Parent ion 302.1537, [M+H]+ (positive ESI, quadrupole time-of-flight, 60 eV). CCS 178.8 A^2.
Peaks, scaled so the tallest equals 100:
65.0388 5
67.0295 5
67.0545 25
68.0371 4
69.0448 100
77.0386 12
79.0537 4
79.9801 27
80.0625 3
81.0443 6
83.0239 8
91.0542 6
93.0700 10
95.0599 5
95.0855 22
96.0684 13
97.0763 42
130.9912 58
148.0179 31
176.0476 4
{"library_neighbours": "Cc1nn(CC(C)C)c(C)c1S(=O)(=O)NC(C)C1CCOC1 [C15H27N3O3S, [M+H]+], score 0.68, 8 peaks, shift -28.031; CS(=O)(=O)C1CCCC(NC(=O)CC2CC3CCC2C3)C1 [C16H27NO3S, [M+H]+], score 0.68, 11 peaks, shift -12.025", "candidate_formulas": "C13H23N3O3S (+1.4 ppm), C11H25FNO5P (+3.3 ppm), C8H24ClN7OS (+4.2 ppm), C9H25ClN5O2P (+9.9 ppm); 29 CHNOPSFCl formulas within 10 ppm", "formula": "C13H23N3O3S", "fragments": "130.9912 C3H3N2O2S+, 97.0763 C5H9N2+, 79.9801 H2NO2S+, 69.0448 C3H5N2+, 67.0545 C5H7+", "groups": "methoxy, sulfonamide, pyrazole", "name": "1-ethyl-N-(3-methoxy-2,2,3-trimethylcyclobutyl)-1H-pyrazole-4-sulfonamide", "smiles": "CCn1cc(S(=O)(=O)NC2CC(C)(OC)C2(C)C)cn1"}
